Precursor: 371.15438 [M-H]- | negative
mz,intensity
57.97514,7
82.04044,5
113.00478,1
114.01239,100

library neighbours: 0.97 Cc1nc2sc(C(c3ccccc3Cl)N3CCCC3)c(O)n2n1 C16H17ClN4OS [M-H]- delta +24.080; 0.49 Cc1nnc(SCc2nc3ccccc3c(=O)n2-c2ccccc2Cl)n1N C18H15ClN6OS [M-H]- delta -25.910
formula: C19H24N4O2S
rdbe: 10
smiles: Cc1cccc(C(c2sc3nc(C)nn3c2O)N2CC(C)OC(C)C2)c1
instrument: Orbitrap ID-X
collision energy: 60% (normalized)
